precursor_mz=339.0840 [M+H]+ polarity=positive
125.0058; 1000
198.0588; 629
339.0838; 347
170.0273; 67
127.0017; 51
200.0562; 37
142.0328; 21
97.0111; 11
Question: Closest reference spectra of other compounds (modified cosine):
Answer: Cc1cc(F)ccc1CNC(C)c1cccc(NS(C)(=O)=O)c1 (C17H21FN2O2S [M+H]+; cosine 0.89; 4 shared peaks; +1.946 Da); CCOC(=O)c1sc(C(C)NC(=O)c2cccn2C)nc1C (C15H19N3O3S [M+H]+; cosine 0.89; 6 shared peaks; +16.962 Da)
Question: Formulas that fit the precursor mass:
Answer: C15H18N2O3S2 (+2.5 ppm), C11H14F3N4O3P (+3.4 ppm), C15H21ClF2S2 (+7.7 ppm); 107 CHNOPSFCl formulas within 10 ppm
Question: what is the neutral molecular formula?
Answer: C15H18N2O3S2
Question: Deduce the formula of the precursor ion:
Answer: C15H19N2O3S2+
Question: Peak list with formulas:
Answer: 198.0588 C9H12NO2S+; 170.0273 C7H8NO2S+; 125.0058 C6H5OS+
Question: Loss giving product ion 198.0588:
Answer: C6H7NOS
Question: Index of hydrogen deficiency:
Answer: 8
Question: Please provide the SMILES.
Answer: CCOC(=O)c1sc(C(C)NC(=O)c2cscc2C)nc1C
Question: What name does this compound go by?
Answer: ethyl 4-methyl-2-{1-[(4-methylthiophen-3-yl)formamido]ethyl}-1,3-thiazole-5-carboxylate
Question: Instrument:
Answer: Bruker timsTOF Pro 2
Question: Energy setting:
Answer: 20 eV
Question: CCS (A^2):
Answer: 180.0
